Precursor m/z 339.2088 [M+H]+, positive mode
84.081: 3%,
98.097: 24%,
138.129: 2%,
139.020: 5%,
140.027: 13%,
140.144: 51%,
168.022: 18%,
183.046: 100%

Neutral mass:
338.2006
Formula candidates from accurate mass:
C15H28F2N2O4 (-0.6 ppm), C18H27FN2O3 (+2.8 ppm), C16H29F3N2S (+3.5 ppm), C17H35ClO2S (-9.2 ppm); 30 CHNOPSFCl formulas within 10 ppm
Predicted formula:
C18H27FN2O3
Write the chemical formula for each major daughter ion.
183.046 C9H8FO3+; 140.144 C9H18N+; 98.097 C6H12N+
rdbe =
6
Annotated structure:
CCCCN1CCC(NC(=O)c2c(F)ccc(OC)c2OC)CC1
Instrument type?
Bruker timsTOF Pro 2
Energy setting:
40 eV
Collision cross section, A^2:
180.0
